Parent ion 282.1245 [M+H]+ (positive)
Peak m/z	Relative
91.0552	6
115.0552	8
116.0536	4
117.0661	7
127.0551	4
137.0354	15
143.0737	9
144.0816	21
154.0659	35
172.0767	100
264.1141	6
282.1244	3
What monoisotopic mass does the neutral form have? 281.1164
Formula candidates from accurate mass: C8H17ClFN7O (+1.8 ppm), C16H15N3O2 (+2.8 ppm), C14H20NO3P (-3.0 ppm), C10H17F2N3O4 (-5.3 ppm); 21 CHNOPSFCl formulas within 10 ppm
Formula: C16H15N3O2
Product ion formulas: 172.0767 C11H10NO+, 154.0659 C11H8N+, 144.0816 C10H10N+
Enter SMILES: CCn1c(C(=O)Nc2cnccc2O)cc2ccccc21
MS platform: Bruker timsTOF Pro 2
Energy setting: stepped 20/40/60 eV
CCS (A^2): 169.6
